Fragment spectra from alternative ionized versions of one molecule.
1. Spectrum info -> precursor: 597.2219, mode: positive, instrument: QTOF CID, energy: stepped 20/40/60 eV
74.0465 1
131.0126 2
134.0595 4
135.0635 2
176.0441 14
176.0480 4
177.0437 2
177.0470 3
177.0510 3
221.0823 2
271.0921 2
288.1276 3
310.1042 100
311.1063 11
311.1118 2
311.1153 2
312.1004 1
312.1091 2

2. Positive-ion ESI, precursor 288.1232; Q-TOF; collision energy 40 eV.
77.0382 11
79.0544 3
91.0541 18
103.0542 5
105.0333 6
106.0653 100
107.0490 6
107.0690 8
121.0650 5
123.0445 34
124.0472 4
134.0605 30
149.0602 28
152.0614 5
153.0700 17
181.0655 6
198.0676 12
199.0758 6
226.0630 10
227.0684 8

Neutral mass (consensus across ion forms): 287.1163 from 597.2219 as [2M+Na]+, 287.1159 from 288.1232 as [M+H]+
{"formula": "C16H17NO4", "fragments": "from the [M+H]+ precursor, 149.0602 C9H9O2+, 134.0605 C8H8NO+, 123.0445 C7H7O2+, 106.0653 C7H8N+, 91.0541 C7H7+", "smiles": "NC(=O)c1ccc(COc2ccccc2OCCO)cc1"}
